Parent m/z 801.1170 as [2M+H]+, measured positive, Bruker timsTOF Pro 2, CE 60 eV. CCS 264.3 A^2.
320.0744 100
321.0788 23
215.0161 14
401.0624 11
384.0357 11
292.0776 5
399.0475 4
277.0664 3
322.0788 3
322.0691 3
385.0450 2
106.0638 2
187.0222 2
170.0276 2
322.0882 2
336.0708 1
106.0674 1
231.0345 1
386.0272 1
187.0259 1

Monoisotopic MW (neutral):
400.0551
Formula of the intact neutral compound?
C19H16N2O4S2
Q: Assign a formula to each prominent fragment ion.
401.0624 C19H17N2O4S2+; 320.0744 C19H14NO2S+; 215.0161 C12H7O2S+
SMILES:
c1cccc2c1-c1sc(C(=O)NCc3ccc(S(N)(=O)=O)cc3)cc1CO2
Give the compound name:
N-[(4-sulfamoylphenyl)methyl]-4H-thieno[3,2-c]chromene-2-carboxamide
